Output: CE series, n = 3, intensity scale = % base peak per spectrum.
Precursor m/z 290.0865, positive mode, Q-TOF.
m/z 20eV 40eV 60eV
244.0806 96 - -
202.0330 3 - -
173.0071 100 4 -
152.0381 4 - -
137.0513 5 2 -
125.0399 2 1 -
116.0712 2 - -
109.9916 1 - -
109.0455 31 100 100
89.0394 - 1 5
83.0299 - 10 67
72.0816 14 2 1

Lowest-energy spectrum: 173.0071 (C7H6FO2S+) on top. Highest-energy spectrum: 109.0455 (C7H6F+) on top.
Ion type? [M+H]+
Which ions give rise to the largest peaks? 244.0806 C11H15FNO2S+; 173.0071 C7H6FO2S+; 109.0455 C7H6F+; 72.0816 C4H10N+
From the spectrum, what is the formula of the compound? C12H16FNO4S
Structure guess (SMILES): CCCN(CC(=O)O)S(=O)(=O)c1ccc(F)cc1C
